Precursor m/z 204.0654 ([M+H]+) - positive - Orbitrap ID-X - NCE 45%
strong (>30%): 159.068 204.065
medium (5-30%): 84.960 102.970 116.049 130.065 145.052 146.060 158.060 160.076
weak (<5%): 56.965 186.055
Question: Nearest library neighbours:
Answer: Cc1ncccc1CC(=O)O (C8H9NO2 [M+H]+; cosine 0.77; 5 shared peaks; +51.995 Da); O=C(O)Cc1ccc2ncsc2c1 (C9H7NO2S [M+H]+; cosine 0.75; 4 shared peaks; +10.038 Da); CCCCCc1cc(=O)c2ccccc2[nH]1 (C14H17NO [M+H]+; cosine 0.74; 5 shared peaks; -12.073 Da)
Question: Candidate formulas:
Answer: C9H11F2NS (+0.5 ppm), C11H9NO3 (-0.6 ppm), C6H10ClN5O (+3.6 ppm), C5H10N5O2P (+4.5 ppm)
Question: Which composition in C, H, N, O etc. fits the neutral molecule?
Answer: C11H9NO3
Question: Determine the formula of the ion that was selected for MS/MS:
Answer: C11H10NO3+
Question: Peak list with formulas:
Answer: 159.068 C10H9NO+, 158.060 C10H8NO+, 146.060 C9H8NO+, 145.052 C9H7NO+, 130.065 C9H8N+
Question: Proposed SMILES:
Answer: O=C(O)Cn1ccc(=O)c2ccccc21
